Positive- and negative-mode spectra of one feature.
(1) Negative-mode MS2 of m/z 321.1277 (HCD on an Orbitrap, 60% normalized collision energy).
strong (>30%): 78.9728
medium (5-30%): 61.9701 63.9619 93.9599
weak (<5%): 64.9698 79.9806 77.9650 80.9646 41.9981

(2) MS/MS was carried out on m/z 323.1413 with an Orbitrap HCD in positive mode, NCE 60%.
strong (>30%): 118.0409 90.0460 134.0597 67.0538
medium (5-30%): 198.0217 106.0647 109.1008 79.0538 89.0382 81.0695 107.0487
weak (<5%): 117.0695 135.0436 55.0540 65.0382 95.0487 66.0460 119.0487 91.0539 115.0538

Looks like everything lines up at 322.1350 from 321.1277 as [M-H]-, 322.1340 from 323.1413 as [M+H]+ neutral.
Q: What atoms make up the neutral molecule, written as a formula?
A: C16H22N2O3S
Q: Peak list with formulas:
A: from the [M-H]- precursor, 78.9728 HNO2S-, 64.9698 HO2S-, 63.9619 O2S-, 61.9701 NOS-
Q: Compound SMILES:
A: C1CCCC2(C1)CC2NC(=O)c1cccc(CS(N)(=O)=O)c1
